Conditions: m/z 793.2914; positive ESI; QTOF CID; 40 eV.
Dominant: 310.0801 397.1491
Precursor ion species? [2M+H]+. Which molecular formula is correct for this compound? C18H19F3N4O3. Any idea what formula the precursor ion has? C36H39F6N8O6+. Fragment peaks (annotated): 310.0801 C14H11F3N3O2+. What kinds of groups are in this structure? amide; benzene ring; morpholine; pyrazole; trifluoromethyl. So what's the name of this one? 1-methyl-N-[4-methyl-3-(morpholine-4-carbonyl)phenyl]-5-(trifluoromethyl)-1H-pyrazole-4-carboxamide. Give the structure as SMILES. Cc1ccc(NC(=O)c2cnn(C)c2C(F)(F)F)cc1C(=O)N1CCOCC1.
